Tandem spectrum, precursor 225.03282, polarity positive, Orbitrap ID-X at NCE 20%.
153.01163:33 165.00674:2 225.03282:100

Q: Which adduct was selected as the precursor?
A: [M+H]+
Q: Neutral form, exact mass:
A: 224.0256
Q: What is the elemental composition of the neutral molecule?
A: C9H8N2O3S
Q: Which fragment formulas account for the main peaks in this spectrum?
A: 153.01163 C6H5N2OS+
Q: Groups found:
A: carboxylic acid; thiophene; pyrimidine
Q: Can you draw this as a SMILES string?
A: O=C(O)CCn1cnc2ccsc2c1=O
